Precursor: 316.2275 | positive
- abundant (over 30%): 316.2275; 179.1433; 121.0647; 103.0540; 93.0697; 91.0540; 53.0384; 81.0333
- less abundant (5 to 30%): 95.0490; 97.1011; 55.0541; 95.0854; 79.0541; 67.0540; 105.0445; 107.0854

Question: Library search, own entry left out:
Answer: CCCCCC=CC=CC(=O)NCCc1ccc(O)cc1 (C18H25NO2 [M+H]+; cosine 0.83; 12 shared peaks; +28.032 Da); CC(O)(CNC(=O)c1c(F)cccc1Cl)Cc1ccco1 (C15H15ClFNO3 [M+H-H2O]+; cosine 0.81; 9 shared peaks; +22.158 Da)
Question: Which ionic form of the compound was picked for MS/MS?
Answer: [M+H]+
Question: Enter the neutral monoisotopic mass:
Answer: 315.2198
Question: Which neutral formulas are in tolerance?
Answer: C13H29N7S (-0.9 ppm), C20H29NO2 (+1.3 ppm), C17H30FNO3 (-2.4 ppm); 5 CHNOPSFCl formulas within 5 ppm
Question: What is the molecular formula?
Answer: C20H29NO2
Question: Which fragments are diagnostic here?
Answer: 91.0540 = benzyl/tropylium
Question: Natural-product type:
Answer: Alkaloids / Peptide alkaloids / Simple amide alkaloids
Question: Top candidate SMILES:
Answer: CCCCCCCC=CC=CC(=O)NCCc1ccc(O)cc1
Question: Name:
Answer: (2E,4E)-N-[2-(4-hydroxyphenyl)ethyl]dodeca-2,4-dienamide
Question: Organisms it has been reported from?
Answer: Anacyclus pyrethrum
Question: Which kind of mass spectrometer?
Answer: Orbitrap ID-X
Question: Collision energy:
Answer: merged NCE 20/30/60
